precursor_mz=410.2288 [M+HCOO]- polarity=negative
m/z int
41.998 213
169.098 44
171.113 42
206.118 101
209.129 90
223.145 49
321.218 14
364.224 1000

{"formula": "C19H31N3O4", "precursor_ion": "C20H32N3O6-", "fragments": "364.224 C19H30N3O4-, 206.118 C12H16NO2-, 41.998 CNO-", "groups": "amide, imide, alcohol, urea", "smiles": "CC1CC(C)(C)CC2(C1)NC(=O)N(CC(=O)NC(C)(CO)C1CC1)C2=O", "instrument": "Orbitrap ID-X", "collision_energy": "stepped or merged NCE 15/20/60"}
